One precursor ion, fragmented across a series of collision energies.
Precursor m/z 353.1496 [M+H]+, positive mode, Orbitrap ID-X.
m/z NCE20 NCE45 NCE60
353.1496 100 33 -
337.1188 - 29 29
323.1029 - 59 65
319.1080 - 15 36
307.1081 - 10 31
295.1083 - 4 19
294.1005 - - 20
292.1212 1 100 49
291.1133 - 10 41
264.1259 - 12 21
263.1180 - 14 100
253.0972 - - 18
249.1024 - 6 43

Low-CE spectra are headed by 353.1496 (C20H21N2O4+); high-CE spectra are headed by 263.1180 (C17H15N2O+).
For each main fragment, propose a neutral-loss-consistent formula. 337.1188 C19H17N2O4+, 323.1029 C18H15N2O4+, 319.1080 C19H15N2O3+, 307.1081 C18H15N2O3+, 295.1083 C17H15N2O3+, 294.1005 C17H14N2O3+, 292.1212 C18H16N2O2+, 291.1133 C18H15N2O2+. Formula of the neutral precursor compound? C20H20N2O4. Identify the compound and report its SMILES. COc1cc(-c2cc(-c3cccc(O)c3)cnc2N)cc(OC)c1OC.
